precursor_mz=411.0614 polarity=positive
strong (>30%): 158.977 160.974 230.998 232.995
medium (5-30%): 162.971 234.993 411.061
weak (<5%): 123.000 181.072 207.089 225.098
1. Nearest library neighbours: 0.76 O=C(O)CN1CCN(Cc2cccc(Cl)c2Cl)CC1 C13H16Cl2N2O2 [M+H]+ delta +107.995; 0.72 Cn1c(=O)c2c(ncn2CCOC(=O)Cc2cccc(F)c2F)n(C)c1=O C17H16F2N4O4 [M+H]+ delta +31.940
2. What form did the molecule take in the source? [M+H]+
3. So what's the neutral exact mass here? 410.0549
4. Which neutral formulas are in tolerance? C19H6F4N6O (+0.5 ppm), C17H16Cl2N4O4 (-1.8 ppm), C16H19Cl2F2N2O2P (+2.9 ppm), C18H16FO8P (-6.2 ppm), C16H15N2O9P (+6.4 ppm); 271 CHNOPSFCl formulas within 10 ppm
5. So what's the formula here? C17H16Cl2N4O4
6. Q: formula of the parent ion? C17H17Cl2N4O4+
7. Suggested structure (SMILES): Cn1c(=O)c2c(ncn2CCOC(=O)Cc2c(Cl)cccc2Cl)n(C)c1=O
8. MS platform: Bruker timsTOF Pro 2
9. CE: stepped 20/40/60 eV
10. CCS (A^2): 182.6
